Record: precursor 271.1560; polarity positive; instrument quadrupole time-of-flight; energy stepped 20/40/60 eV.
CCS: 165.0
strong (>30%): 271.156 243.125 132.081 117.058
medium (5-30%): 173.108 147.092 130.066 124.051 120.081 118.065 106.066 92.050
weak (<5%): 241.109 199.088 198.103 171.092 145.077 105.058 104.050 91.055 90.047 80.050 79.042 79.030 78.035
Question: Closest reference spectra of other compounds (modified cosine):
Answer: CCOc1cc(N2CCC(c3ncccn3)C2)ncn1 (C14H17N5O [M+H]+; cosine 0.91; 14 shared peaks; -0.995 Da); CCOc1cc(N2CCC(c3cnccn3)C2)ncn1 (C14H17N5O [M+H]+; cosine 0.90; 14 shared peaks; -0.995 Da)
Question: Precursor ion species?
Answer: [M+H]+
Question: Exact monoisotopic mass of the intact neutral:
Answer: 270.1481
Question: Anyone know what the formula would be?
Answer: C15H18N4O
Question: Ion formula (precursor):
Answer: C15H19N4O+
Question: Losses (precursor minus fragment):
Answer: C2H4 (ethylene) to 243.125
Question: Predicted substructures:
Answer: pyridine, pyrrolidine, pyrimidine
Question: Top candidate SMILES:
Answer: CCOc1cc(N2CCC(c3ccccn3)C2)ncn1
